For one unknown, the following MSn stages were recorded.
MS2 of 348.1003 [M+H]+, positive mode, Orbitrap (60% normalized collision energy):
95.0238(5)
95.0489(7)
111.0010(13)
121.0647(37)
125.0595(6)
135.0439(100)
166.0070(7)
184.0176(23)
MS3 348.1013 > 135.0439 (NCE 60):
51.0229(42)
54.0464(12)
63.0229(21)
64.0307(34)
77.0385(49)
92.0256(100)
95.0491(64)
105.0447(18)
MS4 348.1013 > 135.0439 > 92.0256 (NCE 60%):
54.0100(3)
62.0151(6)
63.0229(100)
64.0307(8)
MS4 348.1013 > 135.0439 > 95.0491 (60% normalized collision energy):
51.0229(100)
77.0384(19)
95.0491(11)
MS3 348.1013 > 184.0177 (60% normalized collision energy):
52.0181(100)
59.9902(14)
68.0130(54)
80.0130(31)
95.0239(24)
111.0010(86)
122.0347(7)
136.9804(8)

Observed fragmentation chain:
C16H18N3O4S+ -(C8H11N3O2S)-> C8H7O2+ -(C2H3O)-> C6H4O+
C16H18N3O4S+ -(C8H11N3O2S)-> C8H7O2+ -(C2O)-> C6H7O+
C16H18N3O4S+ -(C10H12O2)-> C6H6N3O2S+
FORMULA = C16H17N3O4S
SMILES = n1c(SCC(=O)c2ccc(OC)cc2)ncc(C(=O)OCC)c1N
